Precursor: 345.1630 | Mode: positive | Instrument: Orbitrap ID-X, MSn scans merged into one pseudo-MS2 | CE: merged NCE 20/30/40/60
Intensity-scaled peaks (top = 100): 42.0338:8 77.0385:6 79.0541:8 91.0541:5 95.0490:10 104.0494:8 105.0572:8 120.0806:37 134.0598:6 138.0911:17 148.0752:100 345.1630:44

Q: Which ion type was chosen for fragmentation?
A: [M+H]+
Q: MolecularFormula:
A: C19H24N2O2S
Q: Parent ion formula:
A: C19H25N2O2S+
Q: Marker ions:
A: 77.0385 = phenyl
Q: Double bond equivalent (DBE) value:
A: 9
Q: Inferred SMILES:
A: CN(C)c1cccc(C(=O)NCC2(c3ccsc3)CCOCC2)c1
